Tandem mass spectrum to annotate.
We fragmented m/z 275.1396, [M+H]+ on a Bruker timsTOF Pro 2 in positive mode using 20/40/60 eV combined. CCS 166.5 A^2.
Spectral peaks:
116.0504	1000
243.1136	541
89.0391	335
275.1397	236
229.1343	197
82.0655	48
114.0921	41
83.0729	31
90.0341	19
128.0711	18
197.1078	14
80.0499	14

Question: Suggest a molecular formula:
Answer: C15H18N2O3
Question: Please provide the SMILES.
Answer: COCC1(C(=O)O)CCCN1Cc1cccc(C#N)c1
